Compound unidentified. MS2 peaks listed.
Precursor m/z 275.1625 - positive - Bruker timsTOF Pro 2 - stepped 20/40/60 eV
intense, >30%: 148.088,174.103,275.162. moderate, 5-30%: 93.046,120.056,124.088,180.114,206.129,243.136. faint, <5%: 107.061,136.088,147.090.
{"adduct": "[M+H]+", "neutral_mass": "274.1542", "precursor_ion": "C13H19N6O+", "fragments": "243.136 C12H15N6+, 206.129 C11H16N3O+, 180.114 C9H14N3O+, 174.103 C10H12N3+, 148.088 C8H10N3+", "neutral_losses": "CH4O (methanol) to 243.136", "formula": "C13H18N6O", "rdbe": "8", "groups": "methoxy, pyrrolidine, pyrimidine", "smiles": "Cc1nc(N2CC(OC)CC2c2ncn[nH]2)ncc1C"}
